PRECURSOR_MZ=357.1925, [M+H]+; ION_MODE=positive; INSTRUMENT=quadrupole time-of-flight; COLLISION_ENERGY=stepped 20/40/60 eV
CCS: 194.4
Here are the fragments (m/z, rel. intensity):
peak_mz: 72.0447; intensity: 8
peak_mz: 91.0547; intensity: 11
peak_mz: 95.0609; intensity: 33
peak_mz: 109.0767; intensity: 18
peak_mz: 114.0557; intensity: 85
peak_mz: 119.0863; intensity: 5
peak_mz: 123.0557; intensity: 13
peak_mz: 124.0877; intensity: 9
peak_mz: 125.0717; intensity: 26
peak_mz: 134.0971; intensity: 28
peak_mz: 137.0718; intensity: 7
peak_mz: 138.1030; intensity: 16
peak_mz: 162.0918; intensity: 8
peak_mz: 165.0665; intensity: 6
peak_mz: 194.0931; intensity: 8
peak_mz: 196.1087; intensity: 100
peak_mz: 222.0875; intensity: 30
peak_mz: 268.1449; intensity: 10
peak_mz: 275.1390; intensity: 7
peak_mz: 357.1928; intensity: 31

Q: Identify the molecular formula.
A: C19H24N4O3
Q: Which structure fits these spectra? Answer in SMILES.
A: CCc1cc(NC(=O)C2OCC(=O)N(C)C2c2cnn(C)c2)ccc1C
